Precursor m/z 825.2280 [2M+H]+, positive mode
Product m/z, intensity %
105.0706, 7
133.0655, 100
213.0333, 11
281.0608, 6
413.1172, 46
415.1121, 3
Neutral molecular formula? C21H20N2O5S. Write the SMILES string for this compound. C1(NC(=O)c2cccc(S(=O)(=O)NCc3ccco3)c2)CCOc2ccccc21. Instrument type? Bruker timsTOF Pro 2. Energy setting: stepped 20/40/60 eV. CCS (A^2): 260.1.
